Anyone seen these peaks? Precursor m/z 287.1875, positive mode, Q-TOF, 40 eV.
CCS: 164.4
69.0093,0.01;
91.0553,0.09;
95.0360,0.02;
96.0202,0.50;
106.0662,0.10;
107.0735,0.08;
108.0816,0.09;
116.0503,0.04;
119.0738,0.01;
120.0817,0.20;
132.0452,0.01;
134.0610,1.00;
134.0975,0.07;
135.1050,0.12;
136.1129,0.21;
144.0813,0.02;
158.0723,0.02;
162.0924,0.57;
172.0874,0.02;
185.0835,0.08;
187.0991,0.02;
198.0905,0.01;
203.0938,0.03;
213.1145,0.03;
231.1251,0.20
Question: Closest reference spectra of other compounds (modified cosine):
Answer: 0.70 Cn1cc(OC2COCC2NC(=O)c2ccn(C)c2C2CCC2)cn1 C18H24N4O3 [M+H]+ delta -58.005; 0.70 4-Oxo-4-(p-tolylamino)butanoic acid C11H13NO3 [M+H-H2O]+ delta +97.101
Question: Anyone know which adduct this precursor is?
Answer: [M+H]+
Question: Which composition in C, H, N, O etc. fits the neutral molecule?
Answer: C16H22N4O
Question: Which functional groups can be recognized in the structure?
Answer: amide, benzene ring
Question: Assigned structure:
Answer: CCN(C(=O)c1ncn(C(C)(C)C)n1)c1ccccc1C
